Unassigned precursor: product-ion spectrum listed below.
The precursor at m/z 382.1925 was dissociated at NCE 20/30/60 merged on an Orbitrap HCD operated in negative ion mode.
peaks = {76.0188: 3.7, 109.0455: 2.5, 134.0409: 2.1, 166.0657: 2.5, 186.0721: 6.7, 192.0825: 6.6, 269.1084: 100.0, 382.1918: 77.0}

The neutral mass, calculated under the [M-H]- assumption, is 382.1925 + 1.0073 = 383.1998 Da.
Note: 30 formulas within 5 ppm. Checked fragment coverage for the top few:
C17H27ClFN7 -0.7 ppm, 98%
C15H23F2N9O +1.1 ppm, 100%
C17H29N5O3S +1.7 ppm, 96%
C22H26FN3O2 -2.9 ppm, 100%
C11H30N9O2PS +4.4 ppm, 98%
C22H26FN3O2 and C15H23F2N9O tie on the fragments. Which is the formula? C22H26FN3O2 (-2.9 ppm, RDBE 11).
Peak-by-peak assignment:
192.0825 C11H11FNO-, loss of C11H14N2O
186.0721 C12H9FN-, loss of C10H16N2O2
76.0188 C5H2N-, loss of C17H23FN2O2
Matched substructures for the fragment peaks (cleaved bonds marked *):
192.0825 *c1cc(C(=O)NC2CC2)cc(F)c1C
186.0721 *c1ccc(-c2cc(*)cc(F)c2C)nc1
76.0188 *c1ccc(*)nc1
What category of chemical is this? Phenylpyridines
Output: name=Losmapimod; formula=C22H26FN3O2; smiles=N(CC(C)(C)C)C(=O)c1ccc(-c2cc(C(=O)NC3CC3)cc(F)c2C)nc1
